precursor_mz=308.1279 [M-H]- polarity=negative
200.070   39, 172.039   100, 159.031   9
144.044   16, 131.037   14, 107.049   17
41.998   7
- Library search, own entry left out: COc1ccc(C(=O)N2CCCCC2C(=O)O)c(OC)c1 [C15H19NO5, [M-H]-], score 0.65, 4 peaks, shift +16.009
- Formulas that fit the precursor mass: C14H28ClNS2 (0.0 ppm), C19H19NO3 (-4.3 ppm), C10H21FN5O3P (-4.6 ppm); 19 CHNOPSFCl formulas within 5 ppm
- what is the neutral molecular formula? C19H19NO3
- Formula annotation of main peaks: 200.070 C12H10NO2-, 172.039 C10H6NO2-, 159.031 C9H5NO2-, 144.044 C9H6NO-, 131.037 C8H5NO-, 107.049 C7H7O-
- SMILES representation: O=c1c(CCCOCc2ccccc2)c(O)[nH]c2ccccc12
- Instrument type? Orbitrap ID-X
- Which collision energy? NCE 60%
